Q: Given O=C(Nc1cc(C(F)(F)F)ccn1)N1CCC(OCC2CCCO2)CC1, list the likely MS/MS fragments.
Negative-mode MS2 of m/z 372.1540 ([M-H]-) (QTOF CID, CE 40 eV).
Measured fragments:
≤ 5 %: 159.0172 [C6H2F3N2-] / 210.0667 / 227.0800 | 5–30 %: 161.0337 [C6H4F3N2-] / 270.0859 [C12H11F3N3O-] | > 30 %: 187.0125 [C7H2F3N2O-] / 372.1541 [C17H21F3N3O3-]
